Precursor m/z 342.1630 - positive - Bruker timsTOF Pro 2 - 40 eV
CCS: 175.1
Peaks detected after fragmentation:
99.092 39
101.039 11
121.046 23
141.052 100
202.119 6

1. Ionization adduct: [M+H]+
2. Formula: C16H21F2N3O3
3. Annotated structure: CC(c1ccc(F)cc1F)N1CCN(CC(=O)NCC(=O)O)CC1
